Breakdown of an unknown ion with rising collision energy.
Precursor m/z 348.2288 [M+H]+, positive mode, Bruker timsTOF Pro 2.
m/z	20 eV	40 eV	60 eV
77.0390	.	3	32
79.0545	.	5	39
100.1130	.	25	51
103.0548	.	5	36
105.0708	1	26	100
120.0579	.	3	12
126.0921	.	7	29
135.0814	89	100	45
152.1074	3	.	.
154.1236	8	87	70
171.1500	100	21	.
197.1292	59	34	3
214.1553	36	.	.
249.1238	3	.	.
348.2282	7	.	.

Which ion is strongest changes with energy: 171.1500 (C9H19N2O+) at the low end, 105.0708 (C8H9+) at the high end.
Question: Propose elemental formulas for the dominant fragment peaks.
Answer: 214.1553 C10H20N3O2+, 197.1292 C10H17N2O2+, 171.1500 C9H19N2O+, 154.1236 C9H16NO+, 135.0814 C9H11O+, 126.0921 C7H12NO+, 120.0579 C6H6N3+, 105.0708 C8H9+
Question: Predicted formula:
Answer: C19H29N3O3
Question: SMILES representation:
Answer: COc1ccccc1C(C)NC(=O)NCCC(=O)N1CCCCCC1
